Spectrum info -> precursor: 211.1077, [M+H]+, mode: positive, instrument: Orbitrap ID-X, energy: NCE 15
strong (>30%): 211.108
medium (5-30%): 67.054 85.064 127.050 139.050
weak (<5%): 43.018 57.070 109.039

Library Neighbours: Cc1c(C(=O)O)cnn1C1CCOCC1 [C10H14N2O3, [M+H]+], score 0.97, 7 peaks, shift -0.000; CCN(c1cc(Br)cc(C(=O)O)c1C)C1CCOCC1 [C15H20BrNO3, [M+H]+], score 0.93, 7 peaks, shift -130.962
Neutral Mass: 210.1004
Formula: C10H14N2O3
Fragments: 139.050 C6H7N2O2+, 127.050 C5H7N2O2+, 85.064 C5H9O+, 67.054 C5H7+, 57.070 C4H9+
Diagnostic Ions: 57.070 = butyl cation
Smiles: Cc1nn(C2CCOCC2)cc1C(=O)O
